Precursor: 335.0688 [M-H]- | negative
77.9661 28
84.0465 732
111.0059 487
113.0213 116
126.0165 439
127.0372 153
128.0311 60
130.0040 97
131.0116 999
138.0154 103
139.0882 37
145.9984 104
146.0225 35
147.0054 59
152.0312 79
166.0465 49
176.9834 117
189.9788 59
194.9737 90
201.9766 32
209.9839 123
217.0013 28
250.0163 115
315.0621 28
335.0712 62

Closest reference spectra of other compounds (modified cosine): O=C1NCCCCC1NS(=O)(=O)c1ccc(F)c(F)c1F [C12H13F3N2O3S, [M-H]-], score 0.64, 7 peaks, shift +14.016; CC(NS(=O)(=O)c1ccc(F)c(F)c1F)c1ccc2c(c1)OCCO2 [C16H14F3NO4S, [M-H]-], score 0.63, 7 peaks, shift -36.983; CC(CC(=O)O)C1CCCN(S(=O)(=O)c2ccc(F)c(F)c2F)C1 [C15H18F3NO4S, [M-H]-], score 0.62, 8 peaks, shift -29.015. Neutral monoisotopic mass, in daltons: 336.0755. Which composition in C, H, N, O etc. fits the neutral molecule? C13H15F3N2O3S. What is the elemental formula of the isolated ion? C13H14F3N2O3S-. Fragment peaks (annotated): 250.0163 C9H7F3NO2S-; 209.9839 C6H3F3NO2S-; 131.0116 C6H2F3-; 113.0213 C6H3F2-; 84.0465 C4H6NO-. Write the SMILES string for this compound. CC(CN1CCCC1=O)NS(=O)(=O)c1cc(F)c(F)cc1F. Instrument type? Bruker timsTOF Pro 2. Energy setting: 40 eV. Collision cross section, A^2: 168.3.
